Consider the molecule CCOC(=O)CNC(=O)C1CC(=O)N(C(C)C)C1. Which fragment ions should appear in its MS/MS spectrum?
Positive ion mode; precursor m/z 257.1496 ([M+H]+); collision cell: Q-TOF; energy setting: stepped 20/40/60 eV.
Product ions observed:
+++ (above 30% of base peak): [72.081 [C4H10N+], 84.045 [C4H6NO+], 112.040 [C5H6NO2+], 140.035 [C6H6NO3+], 141.066 [C6H9N2O2+], 186.077 [C8H12NO4+], 215.103 [C9H15N2O4+], 257.150 [C12H21N2O4+]]
CCS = 160.0
